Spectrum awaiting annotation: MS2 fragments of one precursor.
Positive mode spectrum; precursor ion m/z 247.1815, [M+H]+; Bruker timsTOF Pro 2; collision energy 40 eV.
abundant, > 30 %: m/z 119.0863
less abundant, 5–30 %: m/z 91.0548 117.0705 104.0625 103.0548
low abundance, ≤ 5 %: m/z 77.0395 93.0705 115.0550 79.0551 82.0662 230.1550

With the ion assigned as [M+H]+, the free molecule has mass 247.1815 - 1.0073 = 246.1742.
10 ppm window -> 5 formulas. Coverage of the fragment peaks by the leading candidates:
C12H23FN2O2 -0.5 ppm, 0%
C13H27O2P -2.6 ppm, 0%
C14H27ClO -3.3 ppm, 0%
C15H22N2O +4.1 ppm, 97%
C12H26N2OS -9.6 ppm, 0%
A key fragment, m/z 230.1550, matches C15H20NO+ derived from C15H22N2O and has no counterpart in C13H27O2P.
Formula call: C15H22N2O | +4.1 ppm | RDBE 6
Fragments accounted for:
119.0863 C9H11+, loss of C6H12N2O
117.0705 C9H9+, loss of C6H14N2O
104.0625 C8H8+, loss of C7H15N2O
103.0548 C8H7+, loss of C7H16N2O
91.0548 C7H7+, loss of C8H16N2O; benzyl/tropylium
Fragment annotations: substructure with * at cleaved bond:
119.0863 *Cc1cccc(CC)c1
117.0705 *Cc1cccc(CC)c1
104.0625 *c1cccc(CC)c1
103.0548 *c1cccc(CC)c1
We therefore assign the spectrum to C1C(C(N)=O)C(C)CN1Cc1cccc(CC)c1, a compound of formula C15H22N2O.
